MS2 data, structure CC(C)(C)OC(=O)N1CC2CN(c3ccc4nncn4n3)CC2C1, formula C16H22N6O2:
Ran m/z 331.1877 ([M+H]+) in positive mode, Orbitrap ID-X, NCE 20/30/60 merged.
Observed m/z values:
{44.0495 [8] | 82.0650 [5] | 109.0760 [3] | 121.0508 [13] | 188.0931 [3] | 231.1353 [100] | 275.1252 [97] | 331.1876 [56]}
